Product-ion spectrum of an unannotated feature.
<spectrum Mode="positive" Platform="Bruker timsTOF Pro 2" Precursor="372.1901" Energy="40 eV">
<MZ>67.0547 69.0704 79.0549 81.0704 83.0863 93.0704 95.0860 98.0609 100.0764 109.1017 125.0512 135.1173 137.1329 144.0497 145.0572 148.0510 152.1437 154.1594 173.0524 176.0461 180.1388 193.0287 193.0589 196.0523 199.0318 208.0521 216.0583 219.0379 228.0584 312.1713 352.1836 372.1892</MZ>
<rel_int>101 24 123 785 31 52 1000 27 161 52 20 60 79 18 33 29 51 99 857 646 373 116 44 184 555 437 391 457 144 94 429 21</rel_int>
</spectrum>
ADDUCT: [M+H]+
FORMULA: C18H24F3N3O2
SMILES: COc1ccc(NC(=O)N2CCCC2C2CCCCC2)c(C(F)(F)F)n1
